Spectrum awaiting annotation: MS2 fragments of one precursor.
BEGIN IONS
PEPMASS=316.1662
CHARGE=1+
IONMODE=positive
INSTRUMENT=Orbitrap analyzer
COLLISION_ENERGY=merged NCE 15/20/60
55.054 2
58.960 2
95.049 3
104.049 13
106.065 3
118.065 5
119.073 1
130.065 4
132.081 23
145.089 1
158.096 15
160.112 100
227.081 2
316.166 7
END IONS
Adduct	[M+H]+
Neutral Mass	315.1583
Precursor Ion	C17H22N3O3+
Formula	C17H21N3O3
Rdbe	9
Smiles	CN(Cc1nc(C(=O)O)co1)C1CCCN(c2ccccc2)C1
Name	2-{[methyl(1-phenylpiperidin-3-yl)amino]methyl}-1,3-oxazole-4-carboxylic acid
